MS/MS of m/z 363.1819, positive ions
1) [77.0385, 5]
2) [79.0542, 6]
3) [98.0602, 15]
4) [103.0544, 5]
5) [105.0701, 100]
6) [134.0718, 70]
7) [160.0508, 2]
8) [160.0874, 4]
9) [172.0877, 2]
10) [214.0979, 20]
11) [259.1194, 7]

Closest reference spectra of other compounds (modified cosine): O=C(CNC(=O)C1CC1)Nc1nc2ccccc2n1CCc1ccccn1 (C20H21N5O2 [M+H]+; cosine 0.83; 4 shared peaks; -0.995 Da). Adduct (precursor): [M+H]+. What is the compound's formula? C21H22N4O2. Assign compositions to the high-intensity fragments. 214.0979 C12H12N3O+; 134.0718 C7H8N3+; 105.0701 C8H9+. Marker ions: 77.0385 = phenyl. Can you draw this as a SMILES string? CC(c1ccccc1)n1c(NC(=O)C2CCCC(=O)N2)nc2ccccc21. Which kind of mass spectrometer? Bruker timsTOF Pro 2. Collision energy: 40 eV. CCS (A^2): 181.6.
